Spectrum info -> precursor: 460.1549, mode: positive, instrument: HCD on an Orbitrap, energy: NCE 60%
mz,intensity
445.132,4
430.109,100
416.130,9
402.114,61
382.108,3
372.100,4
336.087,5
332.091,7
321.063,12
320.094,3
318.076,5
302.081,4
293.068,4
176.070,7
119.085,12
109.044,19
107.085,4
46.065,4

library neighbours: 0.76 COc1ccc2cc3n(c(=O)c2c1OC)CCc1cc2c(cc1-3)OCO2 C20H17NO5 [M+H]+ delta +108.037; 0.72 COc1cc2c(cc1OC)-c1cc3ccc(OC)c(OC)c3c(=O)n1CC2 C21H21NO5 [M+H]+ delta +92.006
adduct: [M+H]+
neutral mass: 459.1482
candidate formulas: C27H22FNO5 (-1.3 ppm), C10H26ClF3N9O4P (-2.1 ppm), C17H27Cl2N9S (-2.4 ppm), C20H27FNO8P (+3.9 ppm), C24H30NO2PS2 (+4.5 ppm); 131 CHNOPSFCl formulas within 5 ppm
formula: C27H22FNO5
smiles: c12ccc(OC)c(OC)c1c(=O)n1c(c2Cc2ccccc2F)-c2cc3c(cc2CC1)OCO3
name: KRN5
